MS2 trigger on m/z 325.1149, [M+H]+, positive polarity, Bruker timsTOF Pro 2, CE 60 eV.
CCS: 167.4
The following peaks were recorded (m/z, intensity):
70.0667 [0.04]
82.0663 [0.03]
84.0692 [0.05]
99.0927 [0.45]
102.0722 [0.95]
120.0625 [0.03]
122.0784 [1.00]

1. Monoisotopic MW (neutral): 324.1068
2. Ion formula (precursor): C11H19F2N4O3S+
3. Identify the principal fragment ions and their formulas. 122.0784 C5H10F2N+, 102.0722 C5H9FN+, 99.0927 C5H11N2+
4. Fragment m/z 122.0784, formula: C5H10F2N+
5. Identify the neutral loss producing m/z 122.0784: C6H9N3O3S
6. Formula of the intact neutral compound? C11H18F2N4O3S
7. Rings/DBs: 4
8. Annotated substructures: tertiary amine, aniline nitrogen, sulfonamide, piperazine
9. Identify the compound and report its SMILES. Cc1onc(N)c1S(=O)(=O)N1CCN(CC(C)(F)F)CC1
10. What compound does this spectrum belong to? 4-{[4-(2,2-difluoropropyl)piperazin-1-yl]sulfonyl}-5-methyl-1,2-oxazol-3-amine
